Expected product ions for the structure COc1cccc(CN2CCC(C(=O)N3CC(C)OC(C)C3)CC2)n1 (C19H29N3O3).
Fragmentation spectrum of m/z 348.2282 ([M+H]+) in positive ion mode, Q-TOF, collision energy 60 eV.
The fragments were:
strong (>30%): 122.0609
medium (5-30%): 77.0388 78.0337 79.0419 79.0544 80.0495 82.0655 92.0500 94.0657 96.0814 98.0969 107.0374 110.0607 124.0760 126.0920 151.0880 210.1484
weak (<5%): 68.0495 84.0442 233.1289
